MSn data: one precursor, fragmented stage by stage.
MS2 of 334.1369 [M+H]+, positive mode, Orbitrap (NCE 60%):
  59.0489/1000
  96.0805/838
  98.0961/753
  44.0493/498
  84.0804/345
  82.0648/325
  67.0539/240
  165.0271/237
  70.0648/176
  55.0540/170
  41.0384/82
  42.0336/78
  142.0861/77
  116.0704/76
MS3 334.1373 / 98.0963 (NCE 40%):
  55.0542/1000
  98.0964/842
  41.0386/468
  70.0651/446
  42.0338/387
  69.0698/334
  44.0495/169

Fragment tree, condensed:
C14H19F3N3O3+, minus C8H7F3N2O3 gives C6H12N+
1. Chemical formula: C14H18F3N3O3
2. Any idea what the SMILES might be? CCOCC(=O)N1CCC(Oc2nccc(C(F)(F)F)n2)CC1
